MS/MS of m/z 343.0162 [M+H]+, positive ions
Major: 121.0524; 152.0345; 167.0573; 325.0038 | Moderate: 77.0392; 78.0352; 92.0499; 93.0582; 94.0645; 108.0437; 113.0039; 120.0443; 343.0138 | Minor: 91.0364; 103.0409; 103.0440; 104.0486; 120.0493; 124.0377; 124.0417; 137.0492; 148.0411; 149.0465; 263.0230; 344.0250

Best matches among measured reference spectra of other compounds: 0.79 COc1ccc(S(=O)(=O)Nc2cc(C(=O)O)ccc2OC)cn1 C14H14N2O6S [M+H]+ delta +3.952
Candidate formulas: C17H8FO5P (-1.2 ppm), C18H8ClFO4 (-1.7 ppm), C13H11ClN2O5S (+3.5 ppm), C9H17Cl2FO6S (-5.2 ppm); 141 CHNOPSFCl formulas within 10 ppm
So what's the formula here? C13H11ClN2O5S
Candidate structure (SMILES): OC(=O)c1ccc(OC)c(NS(=O)(=O)c2cncc(Cl)c2)c1
Which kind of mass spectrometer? Bruker timsTOF Pro 2
Which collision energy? 20/40/60 eV combined
Collision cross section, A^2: 173.1
